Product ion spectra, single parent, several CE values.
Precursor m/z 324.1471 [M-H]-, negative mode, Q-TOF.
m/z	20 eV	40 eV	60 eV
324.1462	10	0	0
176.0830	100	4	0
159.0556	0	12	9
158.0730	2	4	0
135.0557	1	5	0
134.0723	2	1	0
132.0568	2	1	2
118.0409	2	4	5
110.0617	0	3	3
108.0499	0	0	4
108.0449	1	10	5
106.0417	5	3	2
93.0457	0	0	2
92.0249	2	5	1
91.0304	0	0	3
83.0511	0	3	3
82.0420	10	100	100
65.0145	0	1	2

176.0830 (C9H10N3O-) rules the low-energy spectrum, and 82.0420 (C3H4N3-) rules the high-energy one.
Fragments: 176.0830 C9H10N3O-, 159.0556 C9H7N2O-, 82.0420 C3H4N3-
Formula: C17H19N5O2
Smiles: Cc1ccc(Cn2nccc2NC(=O)NC(C)c2ccccn2)o1
